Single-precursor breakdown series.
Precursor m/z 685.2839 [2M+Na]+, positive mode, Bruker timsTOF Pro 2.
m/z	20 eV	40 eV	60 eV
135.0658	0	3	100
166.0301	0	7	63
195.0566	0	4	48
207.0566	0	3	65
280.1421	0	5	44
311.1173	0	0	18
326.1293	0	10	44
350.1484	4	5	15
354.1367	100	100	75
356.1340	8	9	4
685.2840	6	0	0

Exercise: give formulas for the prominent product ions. 354.1367 C16H21N5NaOS+; 166.0301 C6H9NNaOS+
Elemental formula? C16H21N5OS
Connectivity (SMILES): Cc1cccc(C)c1-n1nnnc1CSC1CCCCNC1=O
